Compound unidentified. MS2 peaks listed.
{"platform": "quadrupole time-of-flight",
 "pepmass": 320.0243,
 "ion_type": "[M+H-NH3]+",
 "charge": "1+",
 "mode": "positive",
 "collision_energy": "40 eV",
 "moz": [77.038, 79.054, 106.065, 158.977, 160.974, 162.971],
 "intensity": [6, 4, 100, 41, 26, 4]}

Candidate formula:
C16H14Cl2N2O2
What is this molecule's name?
N-(carbamoylmethyl)-2-(2,6-dichlorophenyl)-N-phenylacetamide
What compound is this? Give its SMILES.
C(C(N)=O)N(C(=O)Cc1c(Cl)cccc1Cl)c1ccccc1
